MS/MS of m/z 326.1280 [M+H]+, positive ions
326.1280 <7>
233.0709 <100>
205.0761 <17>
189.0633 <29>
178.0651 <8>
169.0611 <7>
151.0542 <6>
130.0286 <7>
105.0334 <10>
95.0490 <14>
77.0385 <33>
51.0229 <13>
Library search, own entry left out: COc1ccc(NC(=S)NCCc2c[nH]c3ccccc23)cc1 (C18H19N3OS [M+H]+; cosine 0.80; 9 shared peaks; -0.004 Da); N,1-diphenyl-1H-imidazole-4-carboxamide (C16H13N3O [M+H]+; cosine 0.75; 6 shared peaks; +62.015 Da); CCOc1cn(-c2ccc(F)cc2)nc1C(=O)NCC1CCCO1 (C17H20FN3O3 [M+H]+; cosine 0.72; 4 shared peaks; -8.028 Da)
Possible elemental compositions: C13H25ClNO4P (-0.8 ppm), C8H20ClN9OS (+2.2 ppm), C14H12FN9 (+2.3 ppm), C21H15N3O (-2.4 ppm), C8H14F3N9O2 (-4.7 ppm); 22 CHNOPSFCl formulas within 5 ppm
Formula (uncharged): C21H15N3O
Exercise: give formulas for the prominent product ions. 233.0709 C15H9N2O+, 205.0761 C14H9N2+, 178.0651 C13H8N+, 105.0334 C7H5O+, 77.0385 C6H5+
Key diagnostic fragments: 105.0334 = benzoyl; 77.0385 = phenyl
What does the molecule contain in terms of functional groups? amide; nitrile; benzene ring
2D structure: N#Cc1ccc(C=Nc2ccccc2C(=O)Nc2ccccc2)cc1
What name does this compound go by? 2-[(4-cyanobenzylidene)amino]-N-phenylbenzamide
Which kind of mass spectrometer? Orbitrap ID-X, MSn scans merged into one pseudo-MS2
CE: NCE 20/30/40/60 merged
